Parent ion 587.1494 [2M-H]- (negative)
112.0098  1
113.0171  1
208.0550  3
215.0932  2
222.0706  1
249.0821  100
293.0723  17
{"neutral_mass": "294.0787", "formula": "C12H14N4O3S", "fragments": "249.0821 C11H13N4OS-", "smiles": "CCCn1cc(C(=O)NCc2nc(C(=O)O)cs2)cn1", "instrument": "Bruker timsTOF Pro 2", "collision_energy": "40 eV", "ccs": "234.0"}
